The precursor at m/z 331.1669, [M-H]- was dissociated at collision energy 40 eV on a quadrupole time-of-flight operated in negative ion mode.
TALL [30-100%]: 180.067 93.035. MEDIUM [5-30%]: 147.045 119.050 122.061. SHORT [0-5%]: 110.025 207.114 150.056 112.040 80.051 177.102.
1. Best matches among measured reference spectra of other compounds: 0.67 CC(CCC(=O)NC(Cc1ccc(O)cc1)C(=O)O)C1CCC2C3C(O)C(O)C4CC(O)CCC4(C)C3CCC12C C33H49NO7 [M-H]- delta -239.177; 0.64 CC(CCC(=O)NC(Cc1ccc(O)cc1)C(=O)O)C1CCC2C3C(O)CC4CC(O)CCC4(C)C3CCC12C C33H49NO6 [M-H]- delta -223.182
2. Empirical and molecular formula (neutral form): C18H24N2O4
3. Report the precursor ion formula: C18H23N2O4-
4. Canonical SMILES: CN(C)C(=O)C1CC2OCCC2N1C(=O)CCc1ccccc1O
5. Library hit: (3aS,6aS)-4-[3-(2-hydroxyphenyl)propanoyl]-N,N-dimethyl-hexahydro-2H-furo[3,2-b]pyrrole-5-carboxamide
